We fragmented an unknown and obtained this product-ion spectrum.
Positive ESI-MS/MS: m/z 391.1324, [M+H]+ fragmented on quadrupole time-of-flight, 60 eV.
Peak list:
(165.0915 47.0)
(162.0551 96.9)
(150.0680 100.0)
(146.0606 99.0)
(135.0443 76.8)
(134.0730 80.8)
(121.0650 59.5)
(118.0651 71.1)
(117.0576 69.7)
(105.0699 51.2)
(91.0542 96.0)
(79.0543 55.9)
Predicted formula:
C19H22N2O5S
Enter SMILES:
N(CCc1ccc(OC)c(OC)c1)S(=O)(=O)c1ccc2c(c1)CC(=O)N2C
